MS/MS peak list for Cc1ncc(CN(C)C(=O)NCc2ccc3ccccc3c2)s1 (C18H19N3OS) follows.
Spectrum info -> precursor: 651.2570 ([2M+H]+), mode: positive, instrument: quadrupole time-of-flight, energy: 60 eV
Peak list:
#mass/charge	I	assignment
100.020	0.224	C4H6NS+
102.036	0.240
112.022	0.527	C5H6NS+
140.063	0.109	C11H8+
141.070	1.000	C11H9+
141.072	0.282
143.065	0.317	C6H11N2S+
326.131	0.633	C18H20N3OS+
